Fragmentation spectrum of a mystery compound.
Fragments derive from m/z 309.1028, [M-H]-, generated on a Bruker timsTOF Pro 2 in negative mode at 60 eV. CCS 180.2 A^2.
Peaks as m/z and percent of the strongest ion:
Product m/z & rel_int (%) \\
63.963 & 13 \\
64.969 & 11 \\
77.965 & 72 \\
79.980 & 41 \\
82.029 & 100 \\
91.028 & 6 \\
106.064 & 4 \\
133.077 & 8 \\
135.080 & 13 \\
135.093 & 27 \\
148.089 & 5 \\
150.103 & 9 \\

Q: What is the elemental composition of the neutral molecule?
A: C13H18N4O3S
Q: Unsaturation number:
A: 7
Q: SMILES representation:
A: Cc1ncoc1CNS(=O)(=O)c1c2c(nn1C)CCCC2
